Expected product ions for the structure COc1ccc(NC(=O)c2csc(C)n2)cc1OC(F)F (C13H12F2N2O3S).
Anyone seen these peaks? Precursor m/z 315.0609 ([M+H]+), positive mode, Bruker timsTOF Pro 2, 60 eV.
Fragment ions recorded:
84.974:16 95.029:2 98.006:42[C4H4NS+] 126.001:100[C5H4NOS+]
